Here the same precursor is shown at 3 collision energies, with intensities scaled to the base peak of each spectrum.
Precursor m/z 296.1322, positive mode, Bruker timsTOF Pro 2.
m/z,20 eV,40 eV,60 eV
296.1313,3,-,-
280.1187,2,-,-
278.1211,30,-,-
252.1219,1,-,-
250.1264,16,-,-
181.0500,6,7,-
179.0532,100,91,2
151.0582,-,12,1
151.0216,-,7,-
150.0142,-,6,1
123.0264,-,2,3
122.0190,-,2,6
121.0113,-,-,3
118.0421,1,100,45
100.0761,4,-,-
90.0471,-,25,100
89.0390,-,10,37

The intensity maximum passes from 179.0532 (C10H11OS+) at low energy to 90.0471 (C7H6+) at high energy.
adduct: [M+H]+
fragments: 278.1211 C15H20NO2S+; 250.1264 C14H20NOS+; 179.0532 C10H11OS+; 151.0582 C9H11S+; 118.0421 C8H6O+; 90.0471 C7H6+; 89.0390 C7H5+
formula: C15H21NO3S
smiles: CCSCc1ccc(C(=O)NCC(C)(C)C(=O)O)cc1
